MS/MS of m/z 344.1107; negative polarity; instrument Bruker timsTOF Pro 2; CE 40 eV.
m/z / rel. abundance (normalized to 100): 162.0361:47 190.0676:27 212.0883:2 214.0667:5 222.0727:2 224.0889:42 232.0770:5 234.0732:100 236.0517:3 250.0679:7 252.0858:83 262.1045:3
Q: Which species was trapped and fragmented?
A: [M-H]-
Q: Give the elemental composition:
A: C19H17F2NO3
Q: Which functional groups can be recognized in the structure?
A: carboxylic acid; amide; benzene ring; aryl fluoride
Q: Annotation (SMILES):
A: Cc1ccc(C(=O)O)cc1NC(=O)C1(c2ccc(F)cc2F)CCC1
Q: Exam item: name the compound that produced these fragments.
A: 3-[1-(2,4-difluorophenyl)cyclobutaneamido]-4-methylbenzoic acid
